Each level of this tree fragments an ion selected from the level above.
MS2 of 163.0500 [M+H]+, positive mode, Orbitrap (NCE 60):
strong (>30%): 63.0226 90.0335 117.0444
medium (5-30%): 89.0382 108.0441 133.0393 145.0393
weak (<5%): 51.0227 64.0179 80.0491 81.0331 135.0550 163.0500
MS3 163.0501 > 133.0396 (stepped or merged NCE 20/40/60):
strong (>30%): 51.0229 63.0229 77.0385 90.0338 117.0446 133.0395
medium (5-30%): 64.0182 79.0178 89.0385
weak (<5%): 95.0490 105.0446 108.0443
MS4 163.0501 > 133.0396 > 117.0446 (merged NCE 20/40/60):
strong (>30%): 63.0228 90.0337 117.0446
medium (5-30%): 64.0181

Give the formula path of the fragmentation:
C8H7N2O2+ -(CH2O)-> C7H5N2O+ -(O)-> C7H5N2+
Formula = C8H6N2O2
Smiles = O=C(O)c1ccc2cccnn12
Name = pyrrolo[1,2-b]pyridazine-7-carboxylic acid
